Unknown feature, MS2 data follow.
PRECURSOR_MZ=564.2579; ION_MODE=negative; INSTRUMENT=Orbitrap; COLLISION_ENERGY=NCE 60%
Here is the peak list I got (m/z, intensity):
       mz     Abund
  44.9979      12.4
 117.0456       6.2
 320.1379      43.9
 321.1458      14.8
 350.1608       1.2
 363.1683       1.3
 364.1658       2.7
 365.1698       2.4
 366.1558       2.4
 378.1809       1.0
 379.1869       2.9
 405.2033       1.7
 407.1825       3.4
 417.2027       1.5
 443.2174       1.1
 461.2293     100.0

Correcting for [M+HCOO]-, the parent compound comes out at 564.2579 - 44.9982 = 519.2597 Da.
My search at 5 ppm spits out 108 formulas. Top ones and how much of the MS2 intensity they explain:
C27H39ClFN5S -0.3 ppm, 100%
C27H33N7O4 +0.6 ppm, 100%
C20H39ClN9O3P -1.0 ppm, 100%
C24H34FN7O5 -1.6 ppm, 100%
Candidate C27H33N7O4 preferred (+0.6 ppm, RDBE 15); candidates such as C24H34FN7O5 achieve the same coverage only with more heteroatom kinds.
Given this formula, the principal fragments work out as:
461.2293 C25H29N6O3-, loss of C3H5NO3
407.1825 C21H23N6O3-, loss of C7H11NO3
117.0456 C7H5N2-, loss of C21H29N5O6
44.9979 CHO2-, loss of C27H33N7O4
Our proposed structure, c1cc(-c2nc(N3CC4CCC(C3)O4)c3cnn(C4CCC5(CC4)OCCO5)c3n2)ccc1NC(=O)NC, matches the formula C27H33N7O4.
